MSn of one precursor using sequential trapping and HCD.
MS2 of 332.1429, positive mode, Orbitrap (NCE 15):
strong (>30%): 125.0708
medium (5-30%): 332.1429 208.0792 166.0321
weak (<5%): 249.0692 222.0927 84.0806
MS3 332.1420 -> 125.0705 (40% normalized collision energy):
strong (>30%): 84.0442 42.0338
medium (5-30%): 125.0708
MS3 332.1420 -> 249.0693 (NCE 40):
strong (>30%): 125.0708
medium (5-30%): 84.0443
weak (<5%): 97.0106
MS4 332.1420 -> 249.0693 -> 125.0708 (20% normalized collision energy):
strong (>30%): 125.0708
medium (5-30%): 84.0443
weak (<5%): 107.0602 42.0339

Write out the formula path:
C17H22N3O2S+ -(C11H13NOS)-> C6H9N2O+
1. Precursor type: [M+H]+
2. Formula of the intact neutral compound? C17H21N3O2S
3. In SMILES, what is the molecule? C1CC(Oc2cc(C)nc(C)n2)CCN1C(=O)Cc1ccsc1
